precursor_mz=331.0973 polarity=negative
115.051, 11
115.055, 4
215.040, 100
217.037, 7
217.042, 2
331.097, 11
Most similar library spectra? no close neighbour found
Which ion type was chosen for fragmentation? [M-H]-
neutral_monoisotopic_mass: 332.1058
Q: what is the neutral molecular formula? C15H22Cl2N2O2
For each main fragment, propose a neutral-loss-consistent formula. 215.040 C11H13Cl2-; 115.051 C4H7N2O2-
What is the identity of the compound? N-(3-amino-2-hydroxypropyl)-2-(3,4-dichlorophenyl)-2-ethylbutanamide
Identify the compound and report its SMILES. c1(Cl)ccc(C(CC)(CC)C(=O)NCC(O)CN)cc1Cl
Instrument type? Bruker timsTOF Pro 2
Energy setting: 20/40 eV combined
Collision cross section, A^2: 178.1
